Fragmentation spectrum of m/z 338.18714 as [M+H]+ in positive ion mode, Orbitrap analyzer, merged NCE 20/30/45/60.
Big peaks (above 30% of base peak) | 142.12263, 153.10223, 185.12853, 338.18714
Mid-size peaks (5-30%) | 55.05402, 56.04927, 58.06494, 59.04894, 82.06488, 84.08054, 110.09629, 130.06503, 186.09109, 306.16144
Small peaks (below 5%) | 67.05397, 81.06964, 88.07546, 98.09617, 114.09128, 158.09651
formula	C17H24FN3O3
smiles	COCCN1CCC(NC(=O)C(=O)Nc2ccc(C)cc2F)CC1
